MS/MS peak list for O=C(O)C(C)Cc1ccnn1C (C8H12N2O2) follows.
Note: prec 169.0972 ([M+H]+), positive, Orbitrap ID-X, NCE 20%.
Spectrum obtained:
INTENSE at m/z 123.0914 [C7H11N2+] 169.0971 [C8H13N2O2+].
MODERATE at m/z 95.0601 [C5H7N2+] 127.0500.
